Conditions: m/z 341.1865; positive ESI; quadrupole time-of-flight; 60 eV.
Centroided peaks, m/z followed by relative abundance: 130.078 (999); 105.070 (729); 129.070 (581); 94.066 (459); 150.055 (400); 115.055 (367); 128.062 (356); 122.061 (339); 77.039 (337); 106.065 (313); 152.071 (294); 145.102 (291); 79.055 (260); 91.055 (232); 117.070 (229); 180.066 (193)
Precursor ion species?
[M+H]+
What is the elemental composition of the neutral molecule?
C20H24N2O3
Substructure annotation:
amide; benzene ring
Candidate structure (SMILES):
Cc1cc(C)c2c(c1)CCN(C(=O)c1coc(C3CCOCC3)n1)C2
Compound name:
6,8-dimethyl-2-[2-(oxan-4-yl)-1,3-oxazole-4-carbonyl]-1,2,3,4-tetrahydroisoquinoline
